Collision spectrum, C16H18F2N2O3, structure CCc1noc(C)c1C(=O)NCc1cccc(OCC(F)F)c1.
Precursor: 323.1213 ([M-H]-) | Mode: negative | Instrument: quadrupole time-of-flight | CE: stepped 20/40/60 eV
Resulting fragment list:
65.998	3
82.030	10	C4H4NO-
92.051	6	C6H6N-
110.061	26	C6H8NO-
120.046	4	C7H6NO-
137.036	7	C6H5N2O2-
152.059	12	C7H8N2O2-
164.051	5	C9H7FNO-
184.060	2	C9H8F2NO-
192.047	2	C10H7FNO2-
212.053	10	C10H8F2NO2-
252.086	5
258.100	2	C14H14N2O3-
303.114	3	C16H16FN2O3-
323.122	100	C16H17F2N2O3-
Collision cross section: 175.6
